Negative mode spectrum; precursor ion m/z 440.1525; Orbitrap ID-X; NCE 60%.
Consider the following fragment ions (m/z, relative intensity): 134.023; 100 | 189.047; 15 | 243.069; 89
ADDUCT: [M-H]-
FORMULA: C25H20FN5O2
FRAGMENTS: 243.069 C12H8FN4O-, 134.023 C5H2N4O-
SMILES: O=C(NCCn1ncc2c(=O)n(Cc3ccc(F)cc3)cnc21)c1cccc2ccccc12
